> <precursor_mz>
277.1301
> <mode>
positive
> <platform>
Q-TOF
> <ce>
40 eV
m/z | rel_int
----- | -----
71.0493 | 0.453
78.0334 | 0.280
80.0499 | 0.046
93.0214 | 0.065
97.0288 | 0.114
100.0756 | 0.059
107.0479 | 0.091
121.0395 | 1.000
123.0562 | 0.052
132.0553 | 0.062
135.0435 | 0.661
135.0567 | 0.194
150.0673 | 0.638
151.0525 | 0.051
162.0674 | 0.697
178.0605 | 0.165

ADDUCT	[M+H]+
NEUTRAL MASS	276.1222
FRAGMENTS	178.0605 C8H8N3O2+; 162.0674 C8H8N3O+; 150.0673 C7H8N3O+; 135.0567 C7H7N2O+; 132.0553 C7H6N3+; 121.0395 C6H5N2O+; 78.0334 C5H4N+; 71.0493 C4H7O+
FORMULA	C13H16N4O3
GROUPS	methoxy, primary amine, pyridine
SMILES	COc1cnccc1-c1noc(C2OCCC2CN)n1
